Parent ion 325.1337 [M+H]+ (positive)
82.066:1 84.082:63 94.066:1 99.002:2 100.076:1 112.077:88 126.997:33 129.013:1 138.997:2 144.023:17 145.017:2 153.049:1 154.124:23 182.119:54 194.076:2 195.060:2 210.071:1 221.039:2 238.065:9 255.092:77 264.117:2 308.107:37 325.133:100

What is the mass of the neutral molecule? 324.1256
Which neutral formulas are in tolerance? C14H20N4O3S (+2.5 ppm), C13H23Cl2FN4 (-6.0 ppm), C16H18F2N2O3 (-6.6 ppm); 49 CHNOPSFCl formulas within 10 ppm
Which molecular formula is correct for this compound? C14H20N4O3S
In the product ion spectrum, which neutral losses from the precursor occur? H3N (ammonia) to 308.107
Assigned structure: CCCC(=O)N1CCCC(C(=O)Nc2nc(C(N)=O)cs2)C1
Instrument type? Bruker timsTOF Pro 2
Energy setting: 20/40/60 eV combined
Collision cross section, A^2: 172.6
